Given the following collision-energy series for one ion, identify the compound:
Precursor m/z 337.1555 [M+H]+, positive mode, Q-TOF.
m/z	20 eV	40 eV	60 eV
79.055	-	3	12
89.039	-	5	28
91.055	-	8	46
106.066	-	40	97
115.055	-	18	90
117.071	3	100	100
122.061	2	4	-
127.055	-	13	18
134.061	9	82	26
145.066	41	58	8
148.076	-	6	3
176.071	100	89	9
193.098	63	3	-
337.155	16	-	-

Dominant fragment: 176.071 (C10H10NO2+) at low energy, 117.071 (C9H9+) at high energy.
- Proposed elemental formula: C20H20N2O3
- In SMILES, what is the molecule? CC(=O)NCc1ccc(C(=O)NCCc2cc3ccccc3o2)cc1
